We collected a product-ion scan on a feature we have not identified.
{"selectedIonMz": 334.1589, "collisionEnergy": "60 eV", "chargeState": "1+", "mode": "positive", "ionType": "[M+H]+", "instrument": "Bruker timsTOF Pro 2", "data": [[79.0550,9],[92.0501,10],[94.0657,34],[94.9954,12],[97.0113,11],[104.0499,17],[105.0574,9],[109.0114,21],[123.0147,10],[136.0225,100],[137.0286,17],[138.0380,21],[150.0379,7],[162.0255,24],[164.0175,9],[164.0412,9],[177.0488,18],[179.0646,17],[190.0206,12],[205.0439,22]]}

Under [M+H]+, neutral M equals 334.1589 - 1.0073 = 333.1516 Da.
Filtering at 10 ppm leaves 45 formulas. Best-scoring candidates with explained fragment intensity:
C10H23N9S2 -0.5 ppm, 74%
C17H23N3O2S +1.6 ppm, 96%
C14H24FN3O3S -1.9 ppm, 74%
C12H24ClN7S +4.1 ppm, 85%
C10H20FN9OS +6.2 ppm, 90%
Chosen: C17H23N3O2S. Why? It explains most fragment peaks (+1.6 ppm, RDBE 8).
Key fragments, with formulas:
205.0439 C10H9N2OS+, loss of C7H15NO
179.0646 C9H11N2S+, loss of C8H13NO2
177.0488 C9H9N2S+, loss of C8H15NO2
162.0255 C8H6N2S+, loss of C9H18NO2
94.0657 C6H8N+, loss of C11H16N2O2S
Compound: COC(C)(CNC(=O)c1cc(-c2csc(C)n2)cn1C)C1CC1; Formula: C17H23N3O2S
